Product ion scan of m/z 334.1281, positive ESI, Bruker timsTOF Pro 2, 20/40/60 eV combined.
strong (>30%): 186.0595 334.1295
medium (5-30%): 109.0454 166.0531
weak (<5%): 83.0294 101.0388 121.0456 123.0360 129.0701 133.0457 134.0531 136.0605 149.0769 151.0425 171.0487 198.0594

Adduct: [M+H]+
Neutral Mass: 333.1201
Precursor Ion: C16H15F3N5+
Fragments: 186.0595 C6H6F2N5+, 166.0531 C6H5FN5+, 149.0769 C10H10F+, 121.0456 C8H6F+, 109.0454 C7H6F+
Diagnostic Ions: 109.0454 = fluorobenzyl
Formula: C16H14F3N5
Rdbe: 11
Groups: aniline nitrogen; benzene ring; aryl fluoride
Smiles: Fc1cccc(C2(CNc3ccc4nnc(C(F)F)n4n3)CC2)c1
Name: 3-(difluoromethyl)-N-{[1-(3-fluorophenyl)cyclopropyl]methyl}-[1,2,4]triazolo[4,3-b]pyridazin-6-amine
